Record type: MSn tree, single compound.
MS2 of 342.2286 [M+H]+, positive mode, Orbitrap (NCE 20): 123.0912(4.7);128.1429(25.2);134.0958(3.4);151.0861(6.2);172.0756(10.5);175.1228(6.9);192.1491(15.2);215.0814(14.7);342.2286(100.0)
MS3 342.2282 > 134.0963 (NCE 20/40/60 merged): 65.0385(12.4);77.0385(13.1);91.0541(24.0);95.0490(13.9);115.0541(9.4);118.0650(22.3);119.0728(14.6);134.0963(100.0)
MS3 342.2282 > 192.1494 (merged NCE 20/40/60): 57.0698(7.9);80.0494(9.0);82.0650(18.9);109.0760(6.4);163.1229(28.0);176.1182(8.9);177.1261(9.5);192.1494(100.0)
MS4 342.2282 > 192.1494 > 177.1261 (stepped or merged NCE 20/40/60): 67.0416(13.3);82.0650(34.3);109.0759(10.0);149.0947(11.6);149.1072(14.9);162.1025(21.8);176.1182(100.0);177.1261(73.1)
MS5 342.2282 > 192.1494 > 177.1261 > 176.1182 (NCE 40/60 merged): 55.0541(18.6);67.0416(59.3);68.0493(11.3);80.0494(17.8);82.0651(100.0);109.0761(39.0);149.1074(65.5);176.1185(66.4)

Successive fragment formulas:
C19H28N5O+ -(C10H16N4O)-> C9H12N+
C19H28N5O+ -(C8H10N2O)-> C11H18N3+ -(CH3)-> C10H15N3+ -(H)-> C10H14N3+
From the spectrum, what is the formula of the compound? C19H27N5O
Suggested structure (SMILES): CC(C)n1ccc(CC(=O)N2CCc3nc(C(C)(C)C)ncc3C2)n1
